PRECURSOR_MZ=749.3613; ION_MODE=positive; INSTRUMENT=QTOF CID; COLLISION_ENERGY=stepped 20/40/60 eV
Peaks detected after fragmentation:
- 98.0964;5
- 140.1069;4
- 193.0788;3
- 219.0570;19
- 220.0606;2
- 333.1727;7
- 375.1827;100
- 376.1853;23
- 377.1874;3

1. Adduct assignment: [2M+H]+
2. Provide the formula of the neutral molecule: C19H23FN4O3
3. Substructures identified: amide; phenol; benzene ring; piperidine; pyrazole; aryl fluoride
4. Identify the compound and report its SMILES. c1cc(-n2cc(O)c(C(=O)NCC3CCN(C(C)=O)CC3)n2)c(C)cc1F
5. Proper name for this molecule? N-[(1-acetylpiperidin-4-yl)methyl]-1-(4-fluoro-2-methylphenyl)-4-hydroxy-1H-pyrazole-3-carboxamide
